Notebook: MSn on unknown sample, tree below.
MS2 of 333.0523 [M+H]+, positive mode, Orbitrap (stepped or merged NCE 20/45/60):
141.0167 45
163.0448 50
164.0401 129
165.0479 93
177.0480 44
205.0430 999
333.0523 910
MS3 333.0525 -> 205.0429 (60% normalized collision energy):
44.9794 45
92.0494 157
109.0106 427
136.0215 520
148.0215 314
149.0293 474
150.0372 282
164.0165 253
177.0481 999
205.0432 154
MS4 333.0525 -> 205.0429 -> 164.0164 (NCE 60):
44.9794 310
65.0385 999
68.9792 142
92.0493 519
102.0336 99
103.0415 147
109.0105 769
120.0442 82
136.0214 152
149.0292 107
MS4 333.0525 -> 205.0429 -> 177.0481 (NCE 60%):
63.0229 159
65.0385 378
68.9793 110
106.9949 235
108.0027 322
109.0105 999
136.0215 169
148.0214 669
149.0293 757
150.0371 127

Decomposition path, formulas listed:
C16H14FN2OS2+ -(C6H5FS)-> C10H9N2OS+ -(C2H3N)-> C8H6NOS+
C16H14FN2OS2+ -(C6H5FS)-> C10H9N2OS+ -(CO)-> C9H9N2S+
{"formula": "C16H13FN2OS2", "smiles": "Cc1nc2cc(NC(=O)CSc3ccc(F)cc3)ccc2s1"}
